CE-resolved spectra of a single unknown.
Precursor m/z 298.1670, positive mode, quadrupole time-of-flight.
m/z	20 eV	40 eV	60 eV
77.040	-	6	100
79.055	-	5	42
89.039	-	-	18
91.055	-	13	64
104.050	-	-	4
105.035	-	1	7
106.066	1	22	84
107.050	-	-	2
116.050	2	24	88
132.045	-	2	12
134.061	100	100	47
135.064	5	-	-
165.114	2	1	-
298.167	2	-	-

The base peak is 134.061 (C8H8NO+) when the collision energy is low and 77.040 (C6H5+) when it is high.
Adduct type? [M+H]+
Annotated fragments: 134.061 C8H8NO+, 132.045 C8H6NO+, 116.050 C8H6N+, 106.066 C7H8N+, 91.055 C7H7+, 89.039 C7H5+, 79.055 C6H7+, 77.040 C6H5+
What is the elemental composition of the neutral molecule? C16H19N5O
What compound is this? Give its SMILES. c1cccc(NC)c1C(=O)N1CCN(c2cnccn2)CC1
Give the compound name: N-methyl-2-[4-(pyrazin-2-yl)piperazine-1-carbonyl]aniline
